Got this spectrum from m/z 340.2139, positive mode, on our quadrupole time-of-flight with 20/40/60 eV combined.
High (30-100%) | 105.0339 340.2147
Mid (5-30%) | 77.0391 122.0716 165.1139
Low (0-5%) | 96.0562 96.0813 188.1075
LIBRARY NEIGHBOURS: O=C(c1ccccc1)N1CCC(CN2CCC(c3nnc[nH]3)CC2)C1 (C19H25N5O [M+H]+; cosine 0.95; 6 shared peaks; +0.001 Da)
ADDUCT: [M+H]+
NEUTRAL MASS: 339.2059
CANDIDATE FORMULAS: C16H34FNOS2 (+0.1 ppm), C19H25N5O (+2.1 ppm), C19H33NS2 (+3.5 ppm), C11H29N7O3S (+4.0 ppm), C13H30ClN5O3 (+8.6 ppm); 21 CHNOPSFCl formulas within 10 ppm
FORMULA: C19H25N5O
RDBE: 10
SMILES: O=C(c1ccccc1)N1CCC(CN2CCCC(c3nnc[nH]3)C2)C1
